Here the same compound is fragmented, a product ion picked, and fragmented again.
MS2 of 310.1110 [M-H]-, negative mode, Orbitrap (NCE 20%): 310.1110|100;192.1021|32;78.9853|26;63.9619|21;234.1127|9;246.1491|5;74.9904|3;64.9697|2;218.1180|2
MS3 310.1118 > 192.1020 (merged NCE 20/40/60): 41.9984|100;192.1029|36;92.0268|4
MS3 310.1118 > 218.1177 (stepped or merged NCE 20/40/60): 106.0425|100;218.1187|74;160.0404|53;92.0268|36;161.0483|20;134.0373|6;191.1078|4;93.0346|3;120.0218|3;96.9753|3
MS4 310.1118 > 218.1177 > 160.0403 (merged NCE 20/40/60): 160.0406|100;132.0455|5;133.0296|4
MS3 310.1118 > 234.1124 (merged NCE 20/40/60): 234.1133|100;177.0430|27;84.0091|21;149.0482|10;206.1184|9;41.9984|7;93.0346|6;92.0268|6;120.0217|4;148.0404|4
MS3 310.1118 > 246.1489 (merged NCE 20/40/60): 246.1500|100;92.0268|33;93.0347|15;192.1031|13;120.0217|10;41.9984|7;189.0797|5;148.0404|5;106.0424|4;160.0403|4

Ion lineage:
C15H20NO4S- -(C4H6O2S)-> C11H14NO2-
C15H20NO4S- -(C2H4O2S)-> C13H16NO2- -(C4H10)-> C9H6NO2-
C15H20NO4S- -(O2S)-> C15H20NO2-
FORMULA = C15H21NO4S
SMILES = N(C(=O)c1ccc(OCCCC)cc1)C1CCS(=O)(=O)C1
